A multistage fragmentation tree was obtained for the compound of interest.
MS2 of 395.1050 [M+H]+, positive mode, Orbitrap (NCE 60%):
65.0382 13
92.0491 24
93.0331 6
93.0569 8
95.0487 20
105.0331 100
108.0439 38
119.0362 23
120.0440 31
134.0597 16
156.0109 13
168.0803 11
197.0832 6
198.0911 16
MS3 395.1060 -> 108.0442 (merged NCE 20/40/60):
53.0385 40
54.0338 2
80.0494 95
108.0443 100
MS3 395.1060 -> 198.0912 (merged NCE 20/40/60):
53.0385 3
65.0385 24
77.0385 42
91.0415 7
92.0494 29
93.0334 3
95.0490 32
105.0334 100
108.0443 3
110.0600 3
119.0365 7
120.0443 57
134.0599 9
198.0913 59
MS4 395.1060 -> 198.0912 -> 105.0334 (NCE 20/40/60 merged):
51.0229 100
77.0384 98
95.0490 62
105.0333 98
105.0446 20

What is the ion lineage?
C21H19N2O4S+ -(C8H7NO3S)-> C13H12NO+ -(C6H7N)-> C7H5O+
Question: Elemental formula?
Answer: C21H18N2O4S
Question: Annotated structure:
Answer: CC(=O)Nc1ccc(S(=O)(=O)Nc2ccc(C(=O)c3ccccc3)cc2)cc1
